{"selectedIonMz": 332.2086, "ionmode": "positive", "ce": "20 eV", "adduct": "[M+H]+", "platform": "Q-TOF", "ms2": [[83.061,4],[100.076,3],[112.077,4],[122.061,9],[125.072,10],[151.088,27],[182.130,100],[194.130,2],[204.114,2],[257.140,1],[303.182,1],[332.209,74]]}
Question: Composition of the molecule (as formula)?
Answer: C17H25N5O2
Question: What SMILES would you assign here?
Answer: COc1ccc(CNCC2OCCN(C)C2c2cncn2C)cn1
